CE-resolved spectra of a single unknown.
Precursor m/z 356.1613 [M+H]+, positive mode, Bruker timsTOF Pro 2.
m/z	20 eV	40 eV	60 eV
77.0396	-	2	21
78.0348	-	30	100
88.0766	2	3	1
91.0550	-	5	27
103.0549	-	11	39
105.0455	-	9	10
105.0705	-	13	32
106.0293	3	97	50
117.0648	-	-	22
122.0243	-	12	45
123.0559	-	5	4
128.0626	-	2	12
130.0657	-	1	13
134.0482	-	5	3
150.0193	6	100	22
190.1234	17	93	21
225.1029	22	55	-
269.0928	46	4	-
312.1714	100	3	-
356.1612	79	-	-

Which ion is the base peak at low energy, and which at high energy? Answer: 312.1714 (C18H22N3O2+) and 78.0348 (C5H4N+), respectively.
fragments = 312.1714 C18H22N3O2+, 269.0928 C15H13N2O3+, 225.1029 C14H13N2O+, 190.1234 C12H16NO+, 150.0193 C7H4NO3+, 130.0657 C9H8N+, 128.0626 C10H8+, 122.0243 C6H4NO2+
formula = C19H21N3O4
smiles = O=C(NC(CN1CCOCC1)c1ccccc1)c1ccc(C(=O)O)nc1
